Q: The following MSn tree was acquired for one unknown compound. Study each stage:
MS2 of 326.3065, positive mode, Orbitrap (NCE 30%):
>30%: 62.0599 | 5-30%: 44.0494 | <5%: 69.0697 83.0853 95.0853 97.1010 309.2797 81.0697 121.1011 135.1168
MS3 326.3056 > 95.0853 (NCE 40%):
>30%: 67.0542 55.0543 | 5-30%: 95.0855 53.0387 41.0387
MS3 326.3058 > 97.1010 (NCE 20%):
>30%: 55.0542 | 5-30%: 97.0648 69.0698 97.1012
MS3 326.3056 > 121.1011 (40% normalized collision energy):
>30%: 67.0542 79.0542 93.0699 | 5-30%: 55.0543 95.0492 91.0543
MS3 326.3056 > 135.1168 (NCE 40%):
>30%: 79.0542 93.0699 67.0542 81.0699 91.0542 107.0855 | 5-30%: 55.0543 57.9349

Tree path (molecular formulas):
C20H40NO2+ -(C13H29NO2)-> C7H11+
C20H40NO2+ -(C13H27NO2)-> C7H13+
C20H40NO2+ -(C11H27NO2)-> C9H13+
C20H40NO2+ -(C10H25NO2)-> C10H15+
1. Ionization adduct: [M+H]+
2. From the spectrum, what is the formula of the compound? C20H39NO2
3. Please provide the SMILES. O=C(CCCCCCCC=CCCCCCCCC)NCCO
4. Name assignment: n-oleoylethanolamine
